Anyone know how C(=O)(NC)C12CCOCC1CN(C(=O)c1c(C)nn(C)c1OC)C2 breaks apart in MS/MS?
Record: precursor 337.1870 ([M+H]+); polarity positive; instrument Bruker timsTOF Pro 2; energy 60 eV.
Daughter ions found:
# Intense
138.0431,153.0667
# Moderate
137.0350
# Faint
125.0717,126.0918
